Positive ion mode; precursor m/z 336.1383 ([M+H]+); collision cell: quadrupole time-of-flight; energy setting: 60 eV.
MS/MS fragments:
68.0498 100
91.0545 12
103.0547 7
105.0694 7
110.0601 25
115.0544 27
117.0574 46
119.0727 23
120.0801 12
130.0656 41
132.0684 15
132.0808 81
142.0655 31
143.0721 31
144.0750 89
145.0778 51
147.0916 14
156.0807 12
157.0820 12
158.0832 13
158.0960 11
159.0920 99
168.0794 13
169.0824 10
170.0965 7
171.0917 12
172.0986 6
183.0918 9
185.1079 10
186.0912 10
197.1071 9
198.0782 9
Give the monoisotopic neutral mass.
335.1304
Elemental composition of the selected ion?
C16H22N3O3S+
Annotated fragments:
159.0920 C10H11N2+, 142.0655 C10H8N+, 132.0808 C9H10N+, 130.0656 C9H8N+, 117.0574 C8H7N+, 115.0544 C9H7+, 110.0601 C6H8NO+, 68.0498 C4H6N+
m/z 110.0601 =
C6H8NO+
Loss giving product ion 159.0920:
C6H11NO3S
Class-specific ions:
91.0545 = benzyl/tropylium
Determine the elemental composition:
C16H21N3O3S
Calc. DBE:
8
Present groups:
aniline nitrogen; sulfonamide; benzene ring
Elucidated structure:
N(Cc1c(C)noc1C)c1cccc2c1CCN(S(C)(=O)=O)C2
Name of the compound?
N-[(3,5-dimethyl-1,2-oxazol-4-yl)methyl]-2-methanesulfonyl-1,2,3,4-tetrahydroisoquinolin-5-amine
